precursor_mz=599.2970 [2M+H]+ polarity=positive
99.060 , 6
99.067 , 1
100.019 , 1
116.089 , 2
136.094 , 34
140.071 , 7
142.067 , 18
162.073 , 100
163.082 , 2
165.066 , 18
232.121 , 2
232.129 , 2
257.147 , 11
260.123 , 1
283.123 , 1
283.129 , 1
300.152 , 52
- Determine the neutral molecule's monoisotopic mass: 299.1445
- What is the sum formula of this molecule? C14H19F2N3O2
- What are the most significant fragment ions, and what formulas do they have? 300.152 C14H20F2N3O2+, 162.073 C7H10F2NO+, 136.094 C6H12F2N+
- Tentative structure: Cc1noc(C2CC2)c1NC(=O)N1CCCC(F)(F)CC1
- MS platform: Bruker timsTOF Pro 2
- Energy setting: 40 eV
- Collision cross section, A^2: 239.1
